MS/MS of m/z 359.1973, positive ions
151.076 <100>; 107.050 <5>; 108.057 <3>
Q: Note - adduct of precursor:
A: [M+H]+
Q: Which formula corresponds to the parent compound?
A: C20H26N2O4
Q: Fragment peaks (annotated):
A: 151.076 C9H11O2+, 107.050 C7H7O+
Q: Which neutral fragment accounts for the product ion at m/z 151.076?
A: C11H16N2O2
Q: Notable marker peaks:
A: 107.050 = hydroxybenzyl
Q: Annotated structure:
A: COc1ccc(CN2CC(OC)CC2COc2cccnc2)cc1OC
Q: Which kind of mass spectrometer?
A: Bruker timsTOF Pro 2
Q: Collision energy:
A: 40 eV
Q: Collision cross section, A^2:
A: 186.3
